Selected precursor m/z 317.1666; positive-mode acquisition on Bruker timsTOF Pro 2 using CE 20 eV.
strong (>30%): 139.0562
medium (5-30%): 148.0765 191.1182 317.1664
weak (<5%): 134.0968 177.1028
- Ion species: [M+H]+
- Neutral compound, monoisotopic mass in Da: 316.1587
- Which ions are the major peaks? 191.1182 C11H15N2O+; 139.0562 C8H8FO+
- Molecular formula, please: C18H21FN2O2
- Please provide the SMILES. COc1ccc(CN(C)C(=O)c2cccc(N(C)C)c2)cc1F
